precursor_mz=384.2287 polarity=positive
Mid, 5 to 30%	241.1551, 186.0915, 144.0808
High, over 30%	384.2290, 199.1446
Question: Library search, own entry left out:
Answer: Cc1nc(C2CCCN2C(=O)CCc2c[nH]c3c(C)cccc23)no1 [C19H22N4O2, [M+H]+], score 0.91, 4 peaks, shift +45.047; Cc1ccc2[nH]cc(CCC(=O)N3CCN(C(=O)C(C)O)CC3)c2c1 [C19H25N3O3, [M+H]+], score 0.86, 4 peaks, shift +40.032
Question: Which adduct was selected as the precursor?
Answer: [M+H]+
Question: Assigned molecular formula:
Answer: C22H29N3O3
Question: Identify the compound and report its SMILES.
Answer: C(Cc1c[nH]c2ccc(C)cc12)C(=O)N1CC(C)C(C(=O)N2CCOCC2)C1
Question: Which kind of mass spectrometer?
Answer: Bruker timsTOF Pro 2
Question: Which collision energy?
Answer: 20 eV
Question: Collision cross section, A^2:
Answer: 197.3
